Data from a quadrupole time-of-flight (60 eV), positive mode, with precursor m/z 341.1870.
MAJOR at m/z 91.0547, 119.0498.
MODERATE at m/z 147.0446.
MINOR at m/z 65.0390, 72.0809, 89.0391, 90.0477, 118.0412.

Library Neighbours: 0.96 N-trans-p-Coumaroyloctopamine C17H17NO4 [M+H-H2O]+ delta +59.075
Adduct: [M+H]+
Candidate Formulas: C14H30Cl2N4O (+0.2 ppm), C18H29O4P (-1.8 ppm), C20H24N2O3 (+3.0 ppm); 41 CHNOPSFCl formulas within 10 ppm
Formula: C20H24N2O3
Fragments: 147.0446 C9H7O2+, 119.0498 C8H7O+, 91.0547 C7H7+
Diagnostic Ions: 91.0547 = benzyl/tropylium
Groups: amide; tertiary amine; benzene ring; pyrrolidine; furan
Smiles: Cc1ccc(C(CNC(=O)c2ccc3c(c2)COC3)N2CCCC2)o1
